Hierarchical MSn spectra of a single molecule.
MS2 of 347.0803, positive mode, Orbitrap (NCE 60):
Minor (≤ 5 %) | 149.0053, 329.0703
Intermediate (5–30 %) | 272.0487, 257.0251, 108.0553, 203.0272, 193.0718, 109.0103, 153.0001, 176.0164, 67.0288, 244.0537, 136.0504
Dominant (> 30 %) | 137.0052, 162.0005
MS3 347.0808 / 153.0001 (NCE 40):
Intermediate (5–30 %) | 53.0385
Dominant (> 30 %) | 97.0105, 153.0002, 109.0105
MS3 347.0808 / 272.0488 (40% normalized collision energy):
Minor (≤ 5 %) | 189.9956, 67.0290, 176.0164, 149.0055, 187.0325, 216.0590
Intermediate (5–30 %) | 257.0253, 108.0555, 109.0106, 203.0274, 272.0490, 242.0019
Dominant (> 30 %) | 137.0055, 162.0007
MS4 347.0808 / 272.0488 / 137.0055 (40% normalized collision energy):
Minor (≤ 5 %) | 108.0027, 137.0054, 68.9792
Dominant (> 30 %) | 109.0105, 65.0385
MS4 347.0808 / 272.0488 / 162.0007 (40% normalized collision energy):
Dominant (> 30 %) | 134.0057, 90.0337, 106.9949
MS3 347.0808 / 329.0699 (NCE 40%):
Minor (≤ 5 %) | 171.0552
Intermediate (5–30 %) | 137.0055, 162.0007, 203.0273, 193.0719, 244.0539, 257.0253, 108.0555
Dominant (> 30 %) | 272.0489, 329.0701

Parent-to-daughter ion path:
C15H15N4O4S+, minus C8H10N4O2 gives C7H5O2S+
C15H15N4O4S+, minus C2H5NO2 gives C13H10N3O2S+, minus C6H5N3O gives C7H5OS+
C15H15N4O4S+, minus H2O gives C15H13N4O3S+
{"adduct": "[M+H]+", "formula": "C15H14N4O4S", "name": "2-[(1,3,9-trimethyl-2,6-dioxo-2,3,6,9-tetrahydro-1H-purin-8-yl)sulfanyl]benzoic acid", "smiles": "Cn1c(=O)c2nc(Sc3ccccc3C(=O)O)n(C)c2n(C)c1=O"}
